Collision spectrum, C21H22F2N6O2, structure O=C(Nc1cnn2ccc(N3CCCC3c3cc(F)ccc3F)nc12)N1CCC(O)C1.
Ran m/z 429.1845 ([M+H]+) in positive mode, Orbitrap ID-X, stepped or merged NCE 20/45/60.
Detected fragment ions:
large (over 30%): 70.0650 [C4H8N+]	88.0756 [C4H10NO+]	114.0549 [C5H8NO2+]	167.0670 [C10H9F2+]	342.1164 [C17H14F2N5O+]	429.1848 [C21H23F2N6O2+] | medium (5 to 30%): 127.0354 [C7H5F2+]	133.0509 [C6H5N4+]	160.0620 [C7H6N5+]	188.0570 [C8H6N5O+]	228.0888	314.1225 [C16H14F2N5+]
